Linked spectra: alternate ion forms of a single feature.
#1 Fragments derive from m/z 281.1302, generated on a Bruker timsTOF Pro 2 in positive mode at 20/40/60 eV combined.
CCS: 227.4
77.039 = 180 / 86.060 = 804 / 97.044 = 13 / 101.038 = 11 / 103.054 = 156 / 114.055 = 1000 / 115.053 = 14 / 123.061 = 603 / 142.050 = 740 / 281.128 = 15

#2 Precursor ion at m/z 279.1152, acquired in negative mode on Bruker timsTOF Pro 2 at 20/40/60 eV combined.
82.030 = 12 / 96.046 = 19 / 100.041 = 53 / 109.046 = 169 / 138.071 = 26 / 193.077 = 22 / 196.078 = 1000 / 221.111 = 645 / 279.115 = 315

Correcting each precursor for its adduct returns 280.1229 from 281.1302 as [M+H]+; 280.1225 from 279.1152 as [M-H]-.
FORMULA	C14H17FN2O3
FRAGMENTS	from the [M-H]- precursor, 221.111 C12H14FN2O-, 109.046 C7H6F-, 100.041 C4H6NO2-
NAME	N-[(3-fluoro-4-methylphenyl)methyl]-2-(3-oxomorpholin-4-yl)acetamide
SMILES	Cc1ccc(CNC(=O)CN2CCOCC2=O)cc1F
